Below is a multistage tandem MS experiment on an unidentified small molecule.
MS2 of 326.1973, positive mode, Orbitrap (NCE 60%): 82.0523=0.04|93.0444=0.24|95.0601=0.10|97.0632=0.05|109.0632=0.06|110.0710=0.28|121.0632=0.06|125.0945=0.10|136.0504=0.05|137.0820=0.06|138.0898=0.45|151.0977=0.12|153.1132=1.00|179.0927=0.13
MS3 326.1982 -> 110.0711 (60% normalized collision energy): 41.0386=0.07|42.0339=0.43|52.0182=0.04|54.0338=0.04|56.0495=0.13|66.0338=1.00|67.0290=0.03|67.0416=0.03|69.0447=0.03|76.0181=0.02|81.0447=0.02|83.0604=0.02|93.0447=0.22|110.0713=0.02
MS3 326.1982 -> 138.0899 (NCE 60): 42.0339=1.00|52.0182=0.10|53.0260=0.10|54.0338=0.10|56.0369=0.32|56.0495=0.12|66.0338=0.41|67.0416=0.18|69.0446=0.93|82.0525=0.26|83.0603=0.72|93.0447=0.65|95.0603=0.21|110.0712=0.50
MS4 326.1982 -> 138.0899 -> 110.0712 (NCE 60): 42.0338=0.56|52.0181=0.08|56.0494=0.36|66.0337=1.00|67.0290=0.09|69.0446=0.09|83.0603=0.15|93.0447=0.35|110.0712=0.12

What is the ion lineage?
C18H24N5O+ -(C13H16N2O)-> C5H8N3+
C18H24N5O+ -(C12H14NO)-> C6H10N4+ -(CH2N)-> C5H8N3+
Adduct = [M+H]+
Formula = C18H23N5O
Smiles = Cc1cc(NC(=O)NC2Cc3ccccc3C2C)c(N(C)C)nn1
